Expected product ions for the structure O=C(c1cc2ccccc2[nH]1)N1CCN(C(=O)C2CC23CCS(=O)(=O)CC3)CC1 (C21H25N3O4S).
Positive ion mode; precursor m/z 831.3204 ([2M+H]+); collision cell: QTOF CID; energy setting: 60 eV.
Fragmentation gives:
299.103:15 273.127:6[C12H21N2O3S+] 230.123:4[C11H20NO2S+] 187.043:4[C8H11O3S+] 159.048:12[C7H11O2S+] 144.046:100[C9H6NO+] 113.073:6[C5H9N2O+] 93.072:4
Ion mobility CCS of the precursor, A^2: 274.3
